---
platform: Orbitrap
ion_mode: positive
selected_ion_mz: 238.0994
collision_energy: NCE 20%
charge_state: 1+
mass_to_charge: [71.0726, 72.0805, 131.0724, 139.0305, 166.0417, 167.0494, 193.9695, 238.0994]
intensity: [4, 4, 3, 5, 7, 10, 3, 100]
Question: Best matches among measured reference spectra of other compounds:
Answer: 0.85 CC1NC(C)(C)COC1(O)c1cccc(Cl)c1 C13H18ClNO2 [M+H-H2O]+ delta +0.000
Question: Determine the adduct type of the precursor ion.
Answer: [M+H-H2O]+
Question: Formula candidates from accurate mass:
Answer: C13H18ClNO2 (+0.3 ppm), C8H15F2N3O4 (-1.5 ppm), C10H19ClFNO3 (-4.2 ppm), C7H13N9S (+4.8 ppm); 10 CHNOPSFCl formulas within 5 ppm
Question: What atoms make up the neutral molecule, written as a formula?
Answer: C13H18ClNO2
Question: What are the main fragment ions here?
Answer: 166.0417 C9H9ClN+, 139.0305 C8H8Cl+, 72.0805 C4H10N+, 71.0726 C4H9N+
Question: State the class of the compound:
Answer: Organooxygen compounds / Carbonyl compounds
Question: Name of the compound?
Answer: hydroxybupropion
Question: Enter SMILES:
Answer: CC(NC(C)(C)CO)C(=O)c1cccc(Cl)c1
